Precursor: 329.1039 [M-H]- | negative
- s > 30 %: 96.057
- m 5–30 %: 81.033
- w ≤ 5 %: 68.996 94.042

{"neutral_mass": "330.1104", "candidate_formulas": "C14H14F4N4O (+2.4 ppm), C14H17F3N4S (-4.3 ppm), C13H19ClN4O4 (+5.1 ppm), C11H23O9P (+9.7 ppm); 68 CHNOPSFCl formulas within 10 ppm", "formula": "C14H14F4N4O", "name": "3-(1-methyl-1H-pyrazol-5-yl)-1-[1,1,1-trifluoro-2-(4-fluorophenyl)propan-2-yl]urea", "smiles": "Cn1nccc1NC(=O)NC(C)(c1ccc(F)cc1)C(F)(F)F", "instrument": "Bruker timsTOF Pro 2", "collision_energy": "40 eV", "ccs": "169.8"}
